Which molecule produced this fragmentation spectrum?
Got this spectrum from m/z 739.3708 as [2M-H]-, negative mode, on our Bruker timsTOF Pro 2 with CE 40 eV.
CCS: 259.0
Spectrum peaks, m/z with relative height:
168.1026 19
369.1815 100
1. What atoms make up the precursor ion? C42H51N4O8-
2. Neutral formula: C21H26N2O4
3. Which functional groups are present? carboxylic acid, amide, lactam, benzene ring, pyrrolidine
4. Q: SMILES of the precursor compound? O=C1Nc2ccccc2CC1CCC(=O)N1C(C(=O)O)CC2CCCCC21
